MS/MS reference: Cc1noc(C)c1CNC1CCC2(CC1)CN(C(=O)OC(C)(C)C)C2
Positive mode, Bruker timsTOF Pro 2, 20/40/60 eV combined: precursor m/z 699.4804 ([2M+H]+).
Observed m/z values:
short: 250.191,68.050,168.104,124.114,153.139
medium: 185.128,241.192
tall: 350.245,294.182,110.061
Ion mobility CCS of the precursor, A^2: 268.1
